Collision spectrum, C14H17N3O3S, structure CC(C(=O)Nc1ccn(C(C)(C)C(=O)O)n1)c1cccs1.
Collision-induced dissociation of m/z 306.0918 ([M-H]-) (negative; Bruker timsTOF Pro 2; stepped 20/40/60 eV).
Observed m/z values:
> 82.0413 0.077 C3H4N3-
> 96.0044 0.025 C5H4S-
> 107.0617 0.044 C6H7N2-
> 108.0208 0.073 C4H2N3O-
> 124.0876 0.033 C6H10N3-
> 154.0330 0.835 C7H8NOS-
> 220.0553 0.378 C10H10N3OS-
> 262.1024 0.027 C13H16N3OS-
> 306.0928 1.000 C14H16N3O3S-
